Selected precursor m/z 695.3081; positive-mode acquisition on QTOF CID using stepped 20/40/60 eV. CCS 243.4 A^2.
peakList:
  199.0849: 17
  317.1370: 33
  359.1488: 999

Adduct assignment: [2M+Na]+
Identify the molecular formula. C19H20N4O2
Which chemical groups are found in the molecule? amide, aniline nitrogen, benzene ring
Please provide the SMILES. CC(=O)Nc1ccc(C)cc1NCc1nc(-c2cccc(C)c2)no1
